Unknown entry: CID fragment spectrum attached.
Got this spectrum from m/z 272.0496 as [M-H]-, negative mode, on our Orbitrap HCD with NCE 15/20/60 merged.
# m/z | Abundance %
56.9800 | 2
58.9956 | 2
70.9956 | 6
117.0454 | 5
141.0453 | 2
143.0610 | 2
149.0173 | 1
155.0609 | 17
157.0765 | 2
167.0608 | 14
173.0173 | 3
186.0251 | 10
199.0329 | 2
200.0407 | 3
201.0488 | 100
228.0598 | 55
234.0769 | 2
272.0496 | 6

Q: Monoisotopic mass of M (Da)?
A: 273.0572
Q: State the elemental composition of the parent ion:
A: C13H10N3O2S-
Q: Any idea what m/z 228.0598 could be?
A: C12H10N3S-
Q: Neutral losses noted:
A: CO2 (carbon dioxide) to 228.0598
Q: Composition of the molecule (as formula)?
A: C13H11N3O2S
Q: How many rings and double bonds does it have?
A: 10
Q: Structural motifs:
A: carboxylic acid; benzene ring; imidazole; thiazole
Q: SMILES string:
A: Cc1ncsc1-c1nc2ccccc2n1CC(=O)O
Q: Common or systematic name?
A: 2-[2-(4-methyl-1,3-thiazol-5-yl)-1H-1,3-benzodiazol-1-yl]acetic acid
